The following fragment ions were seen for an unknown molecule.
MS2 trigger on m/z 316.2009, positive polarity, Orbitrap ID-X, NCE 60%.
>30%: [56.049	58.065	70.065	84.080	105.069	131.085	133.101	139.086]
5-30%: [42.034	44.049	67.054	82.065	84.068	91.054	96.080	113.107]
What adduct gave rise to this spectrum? [M+H]+. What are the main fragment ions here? 139.086 C7H11N2O+; 133.101 C10H13+; 131.085 C10H11+; 105.069 C8H9+; 84.080 C5H10N+; 70.065 C4H8N+; 58.065 C3H8N+; 56.049 C3H6N+. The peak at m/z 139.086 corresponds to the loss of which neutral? C11H15NO. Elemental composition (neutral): C18H25N3O2. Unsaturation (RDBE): 8. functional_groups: lactam; urea; benzene ring; piperazine. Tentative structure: Cc1cccc(C)c1CCNC(=O)N1CCN(C2CC2)C(=O)C1.
